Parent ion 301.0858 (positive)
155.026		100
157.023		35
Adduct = [M+H]+
Neutral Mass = 300.0778
Formula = C15H13ClN4O
Precursor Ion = C15H14ClN4O+
Smiles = COc1ccc(Cn2ccnc2-c2cnccn2)c(Cl)c1
Instrument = Bruker timsTOF Pro 2
Collision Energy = 20 eV
Ccs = 164.8
